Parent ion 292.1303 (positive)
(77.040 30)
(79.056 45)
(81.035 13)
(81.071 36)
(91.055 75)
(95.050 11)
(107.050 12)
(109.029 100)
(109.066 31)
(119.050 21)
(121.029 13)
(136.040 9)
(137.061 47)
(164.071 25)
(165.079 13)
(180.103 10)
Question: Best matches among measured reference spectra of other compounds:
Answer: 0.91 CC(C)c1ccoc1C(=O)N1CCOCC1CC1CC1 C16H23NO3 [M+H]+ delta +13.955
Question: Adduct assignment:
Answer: [M+H]+
Question: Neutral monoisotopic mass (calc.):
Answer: 291.1219
Question: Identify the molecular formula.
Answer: C14H17N3O4
Question: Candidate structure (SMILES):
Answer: C(CNC(=O)c1occc1C(C)C)n1cnc(C(=O)O)c1
Question: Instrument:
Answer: Bruker timsTOF Pro 2
Question: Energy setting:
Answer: 60 eV
